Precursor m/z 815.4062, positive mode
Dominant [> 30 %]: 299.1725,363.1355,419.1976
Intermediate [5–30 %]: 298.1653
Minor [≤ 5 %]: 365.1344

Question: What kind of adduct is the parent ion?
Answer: [2M+Na]+
Question: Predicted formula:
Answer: C20H32N2O4S
Question: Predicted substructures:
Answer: amide, sulfone, tertiary amine, benzene ring, morpholine
Question: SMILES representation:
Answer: O=S(=O)(Cc1cccc(NC(=O)C2COCCN2CCCC)c1)C(C)(C)C
Question: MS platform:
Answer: Bruker timsTOF Pro 2
Question: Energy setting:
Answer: 60 eV
Question: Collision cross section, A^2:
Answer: 281.8
